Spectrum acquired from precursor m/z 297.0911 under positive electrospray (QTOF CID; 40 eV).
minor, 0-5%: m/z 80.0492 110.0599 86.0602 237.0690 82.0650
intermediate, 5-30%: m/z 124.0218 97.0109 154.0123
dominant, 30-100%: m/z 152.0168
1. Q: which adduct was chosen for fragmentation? [M+H]+
2. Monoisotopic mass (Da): 296.0831
3. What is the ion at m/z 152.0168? C7H6NOS+
4. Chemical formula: C13H16N2O4S
5. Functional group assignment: carboxylic acid; amide; morpholine; thiazole
6. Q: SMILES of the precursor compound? n1c(C(=O)N2CCOC(CC(=O)O)C2)csc1C1CC1
